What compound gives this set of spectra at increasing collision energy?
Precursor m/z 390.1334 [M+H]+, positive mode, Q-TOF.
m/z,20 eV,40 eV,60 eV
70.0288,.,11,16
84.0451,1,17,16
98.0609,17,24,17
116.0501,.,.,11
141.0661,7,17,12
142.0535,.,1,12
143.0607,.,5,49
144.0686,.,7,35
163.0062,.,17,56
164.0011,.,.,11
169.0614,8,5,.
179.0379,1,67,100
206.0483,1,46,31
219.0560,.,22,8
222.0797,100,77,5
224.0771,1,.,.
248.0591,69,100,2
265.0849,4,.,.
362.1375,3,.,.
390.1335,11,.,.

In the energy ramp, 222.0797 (C11H13ClN3+) starts as the base peak and 179.0379 (C9H8ClN2+) ends as it.
1. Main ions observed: 248.0591 C12H11ClN3O+; 222.0797 C11H13ClN3+; 206.0483 C10H9ClN3+; 179.0379 C9H8ClN2+; 163.0062 C8H4ClN2+; 144.0686 C9H8N2+; 143.0607 C9H7N2+; 141.0661 C6H9N2O2+
2. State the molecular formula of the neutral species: C18H20ClN5O3
3. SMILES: CN1C(=O)CCC(NC(=O)N2CCN(c3ccc(C#N)cc3Cl)CC2)C1=O
